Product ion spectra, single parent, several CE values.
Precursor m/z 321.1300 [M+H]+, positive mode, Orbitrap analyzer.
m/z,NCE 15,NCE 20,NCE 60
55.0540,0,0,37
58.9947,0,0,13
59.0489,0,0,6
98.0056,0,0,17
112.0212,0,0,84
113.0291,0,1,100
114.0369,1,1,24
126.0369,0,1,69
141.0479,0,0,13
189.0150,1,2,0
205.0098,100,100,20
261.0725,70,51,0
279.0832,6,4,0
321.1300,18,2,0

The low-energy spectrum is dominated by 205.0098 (C6H9N2O2S2+), the high-energy spectrum by 113.0291 (C5H7NS+).
Q: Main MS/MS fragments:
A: 261.0725 C10H17N2O2S2+, 205.0098 C6H9N2O2S2+, 141.0479 C6H9N2S+, 126.0369 C6H8NS+, 114.0369 C5H8NS+, 113.0291 C5H7NS+, 112.0212 C5H6NS+, 98.0056 C4H4NS+
Q: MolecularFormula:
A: C13H24N2O3S2
Q: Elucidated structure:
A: CC(C)OC(C)(C)CS(=O)(=O)NCC(C)c1nccs1
